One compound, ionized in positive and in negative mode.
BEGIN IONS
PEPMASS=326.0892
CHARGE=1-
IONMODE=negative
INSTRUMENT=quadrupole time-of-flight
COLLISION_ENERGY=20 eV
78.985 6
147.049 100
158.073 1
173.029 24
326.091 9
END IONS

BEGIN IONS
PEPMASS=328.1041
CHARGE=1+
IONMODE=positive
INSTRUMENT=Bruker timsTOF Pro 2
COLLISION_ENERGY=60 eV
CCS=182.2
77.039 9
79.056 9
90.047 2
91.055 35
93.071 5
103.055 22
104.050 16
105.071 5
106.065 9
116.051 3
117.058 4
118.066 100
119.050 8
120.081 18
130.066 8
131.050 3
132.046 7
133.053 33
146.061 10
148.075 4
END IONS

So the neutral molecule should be 327.0965 from 326.0892 as [M-H]-, 327.0968 from 328.1041 as [M+H]+.
Proposed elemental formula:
C15H21NO3S2
Assign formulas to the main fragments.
from the [M+H]+ precursor, 133.053 C8H7NO+; 120.081 C8H10N+; 118.066 C8H8N+; 104.050 C7H6N+; 91.055 C7H7+
Structure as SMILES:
CSCc1cccc(NC(=O)CS(=O)(=O)C2CCCC2)c1
Molecule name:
2-(cyclopentanesulfonyl)-N-{3-[(methylsulfanyl)methyl]phenyl}acetamide
